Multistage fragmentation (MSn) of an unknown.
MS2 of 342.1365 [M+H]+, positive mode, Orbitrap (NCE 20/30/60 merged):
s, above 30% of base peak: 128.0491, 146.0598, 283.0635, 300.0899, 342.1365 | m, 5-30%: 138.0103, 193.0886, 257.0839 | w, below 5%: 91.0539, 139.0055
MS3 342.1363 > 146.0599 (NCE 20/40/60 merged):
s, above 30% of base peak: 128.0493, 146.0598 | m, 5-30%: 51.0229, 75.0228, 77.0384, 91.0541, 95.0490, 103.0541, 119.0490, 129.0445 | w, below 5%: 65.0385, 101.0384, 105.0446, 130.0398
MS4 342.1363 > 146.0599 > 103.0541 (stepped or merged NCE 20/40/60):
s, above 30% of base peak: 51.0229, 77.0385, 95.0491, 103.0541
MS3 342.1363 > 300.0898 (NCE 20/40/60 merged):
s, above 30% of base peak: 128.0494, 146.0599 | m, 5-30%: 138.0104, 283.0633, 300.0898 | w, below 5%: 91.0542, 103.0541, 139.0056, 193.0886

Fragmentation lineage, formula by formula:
C19H21ClN3O+ -(C10H13ClN2)-> C9H8NO+ -(CHNO)-> C8H7+
C19H21ClN3O+ -(C3H6)-> C16H15ClN3O+
Q: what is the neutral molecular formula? C19H20ClN3O. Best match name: 3-(4-chlorophenyl)-N-isopropyl-4-phenyl-4,5-dihydro-1H-pyrazole-1-carboxamide. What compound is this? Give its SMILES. CC(C)NC(=O)N1CC(c2ccccc2)C(c2ccc(Cl)cc2)=N1.
